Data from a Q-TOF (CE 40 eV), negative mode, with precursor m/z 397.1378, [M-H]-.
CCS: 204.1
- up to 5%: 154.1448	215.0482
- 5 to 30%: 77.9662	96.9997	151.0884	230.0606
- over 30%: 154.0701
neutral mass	398.1446
candidate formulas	C17H26N4O3S2 (+1.1 ppm), C18H29Cl2FO4 (+6.0 ppm), C10H26F3N6O3PS (-6.5 ppm), C22H23ClF4 (+6.6 ppm); 145 CHNOPSFCl formulas within 10 ppm
formula	C17H26N4O3S2
smiles	n1(C2CCOCC2)cc(S(=O)(=O)NCCc2nc(C(C)(C)C)cs2)cn1
